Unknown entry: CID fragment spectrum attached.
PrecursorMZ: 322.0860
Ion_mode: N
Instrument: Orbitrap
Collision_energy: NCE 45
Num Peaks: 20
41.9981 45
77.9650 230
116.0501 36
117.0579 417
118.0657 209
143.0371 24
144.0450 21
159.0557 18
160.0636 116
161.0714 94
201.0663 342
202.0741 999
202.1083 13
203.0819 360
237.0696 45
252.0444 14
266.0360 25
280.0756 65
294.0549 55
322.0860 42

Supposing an [M-H]- ion, M works out to 322.0860 + 1.0073 = 323.0933 Da.
32 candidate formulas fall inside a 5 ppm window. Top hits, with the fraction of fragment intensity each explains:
C9H18ClN7O2S +0.5 ppm, 95%
C14H17N3O4S -2.2 ppm, 100%
C12H11F2N7O2 -2.9 ppm, 92%
C13H15FN5O2P -4.5 ppm, 91%
C14H14FN3O5 +4.7 ppm, 86%
The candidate C14H17N3O4S wins on explained fragment intensity; error -2.2 ppm, RDBE 8.
Peak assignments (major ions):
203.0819 C11H11N2O2-, loss of C3H5NO2S
202.0741 C11H10N2O2-, loss of C3H6NO2S
201.0663 C11H9N2O2-, loss of C3H7NO2S
160.0636 C9H8N2O-, loss of C5H8NO3S
118.0657 C8H8N-, loss of C6H8N2O4S
117.0579 C8H7N-, loss of C6H9N2O4S
77.9650 NO2S-, loss of C14H16N2O2
Give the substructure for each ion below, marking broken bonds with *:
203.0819 *Nc1ccc(C2CC(=O)NC(=O)C2)cc1
202.0741 *Nc1ccc(C2CC(=O)NC(=O)C2)cc1
201.0663 *Nc1ccc(C2CC(=O)NC(=O)C2)cc1
77.9650 *NS(*)(=O)=O
Structure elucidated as O=C1CC(c2ccc(NS(=O)(=O)N3CCC3)cc2)CC(=O)N1; its formula is C14H17N3O4S.
